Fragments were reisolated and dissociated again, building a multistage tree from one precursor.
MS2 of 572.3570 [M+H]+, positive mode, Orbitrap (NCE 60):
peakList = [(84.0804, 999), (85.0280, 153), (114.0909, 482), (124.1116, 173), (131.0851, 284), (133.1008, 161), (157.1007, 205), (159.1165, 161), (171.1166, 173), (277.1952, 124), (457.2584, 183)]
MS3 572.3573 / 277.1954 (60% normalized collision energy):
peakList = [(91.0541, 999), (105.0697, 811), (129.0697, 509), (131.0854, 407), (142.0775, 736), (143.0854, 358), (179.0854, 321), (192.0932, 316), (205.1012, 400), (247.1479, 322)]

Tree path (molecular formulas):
C33H50NO7+, minus C12H25NO7 gives C21H25+
{"formula": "C33H49NO7", "name": "Veratrosine", "smiles": "Cc1c(C(C)C2NCC(C)CC2O)ccc2c1CC1C2CC=C2CC(OC3OC(CO)C(O)C(O)C3O)CCC21C", "main_family": "Melanthiaceae"}
